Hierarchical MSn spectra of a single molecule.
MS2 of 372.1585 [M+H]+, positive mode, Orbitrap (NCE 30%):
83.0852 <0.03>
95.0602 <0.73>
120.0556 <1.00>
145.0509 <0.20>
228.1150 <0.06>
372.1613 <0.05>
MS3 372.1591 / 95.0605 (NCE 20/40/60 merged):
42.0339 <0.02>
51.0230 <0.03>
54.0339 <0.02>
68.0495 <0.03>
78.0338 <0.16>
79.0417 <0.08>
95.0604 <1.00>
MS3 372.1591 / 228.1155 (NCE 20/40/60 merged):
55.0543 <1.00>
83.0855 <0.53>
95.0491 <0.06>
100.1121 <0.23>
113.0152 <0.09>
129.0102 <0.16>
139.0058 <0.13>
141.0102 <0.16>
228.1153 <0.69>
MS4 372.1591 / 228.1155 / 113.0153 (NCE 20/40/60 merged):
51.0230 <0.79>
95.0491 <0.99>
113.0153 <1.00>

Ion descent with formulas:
C19H23ClN5O+, minus C14H16ClN3O gives C5H7N2+
Q: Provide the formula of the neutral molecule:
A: C19H22ClN5O
Q: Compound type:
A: Benzenoids / Phenol ethers
Q: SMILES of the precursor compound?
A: N#CNC(=NCCCCCCOc1ccc(Cl)cc1)Nc1ccncc1
